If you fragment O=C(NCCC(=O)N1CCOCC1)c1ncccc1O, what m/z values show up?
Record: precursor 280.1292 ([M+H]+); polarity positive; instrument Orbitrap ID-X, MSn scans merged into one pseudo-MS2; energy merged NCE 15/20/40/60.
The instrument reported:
strong (>30%): 193.061 112.039 151.050 140.034 55.018 280.130
medium (5-30%): 139.050 88.075 142.086
weak (<5%): 114.055 70.029 67.018
